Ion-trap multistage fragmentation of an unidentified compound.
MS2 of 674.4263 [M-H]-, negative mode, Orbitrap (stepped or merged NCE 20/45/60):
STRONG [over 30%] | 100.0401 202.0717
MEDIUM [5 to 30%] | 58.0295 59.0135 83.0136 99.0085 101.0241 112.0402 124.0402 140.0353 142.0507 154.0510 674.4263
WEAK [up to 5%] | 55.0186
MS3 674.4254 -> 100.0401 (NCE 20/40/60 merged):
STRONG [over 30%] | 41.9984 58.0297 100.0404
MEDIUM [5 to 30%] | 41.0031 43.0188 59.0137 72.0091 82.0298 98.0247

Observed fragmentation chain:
C38H60NO9- -(C34H54O7)-> C4H6NO2-
1. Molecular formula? C38H61NO9
2. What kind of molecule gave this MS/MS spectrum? Lipids and lipid-like molecules > Prenol lipids > Terpene glycosides
3. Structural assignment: CC(=O)NC1C(OC2CCC3(C)C(CCC4(C)C3CC=C3C5CC(C)(C)CCC5(C(=O)O)C(O)CC34C)C2(C)C)OC(CO)C(O)C1O
